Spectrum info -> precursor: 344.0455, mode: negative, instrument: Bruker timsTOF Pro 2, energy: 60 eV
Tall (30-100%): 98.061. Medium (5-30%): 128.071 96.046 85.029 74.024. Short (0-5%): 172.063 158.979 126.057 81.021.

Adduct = [M-H]-
Formula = C15H17Cl2NO4
Precursor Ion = C15H16Cl2NO4-
Rdbe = 7
Smiles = O=C(O)CN(CCc1ccc(Cl)cc1Cl)C(=O)C1CCOC1
